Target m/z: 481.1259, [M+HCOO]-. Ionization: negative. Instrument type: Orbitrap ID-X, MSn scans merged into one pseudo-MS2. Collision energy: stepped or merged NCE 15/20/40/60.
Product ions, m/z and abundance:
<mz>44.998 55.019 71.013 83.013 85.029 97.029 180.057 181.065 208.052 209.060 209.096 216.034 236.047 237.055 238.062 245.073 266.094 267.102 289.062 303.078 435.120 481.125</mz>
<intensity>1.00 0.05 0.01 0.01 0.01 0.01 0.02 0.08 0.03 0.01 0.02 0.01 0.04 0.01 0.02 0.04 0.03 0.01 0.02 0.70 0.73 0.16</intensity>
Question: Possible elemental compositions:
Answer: C12H23ClF2N6O7 (-1.8 ppm), C21H22F2N2O4S (+2.0 ppm), C14H30FN2O6PS2 (+2.3 ppm), C22H25ClO7 (-2.7 ppm), C23H29ClO2S2 (-4.7 ppm); 137 CHNOPSFCl formulas within 5 ppm
Question: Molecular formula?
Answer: C22H25ClO7
Question: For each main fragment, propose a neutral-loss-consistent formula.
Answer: 435.120 C22H24ClO7-, 303.078 C17H16ClO3-, 181.065 C13H9O-
Question: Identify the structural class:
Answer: Benzene and substituted derivatives / Diphenylmethanes
Question: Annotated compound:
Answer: Ertugliflozin
Question: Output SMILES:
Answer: CCOc1ccc(Cc2cc(C34OCC(CO)(O3)C(O)C(O)C4O)ccc2Cl)cc1
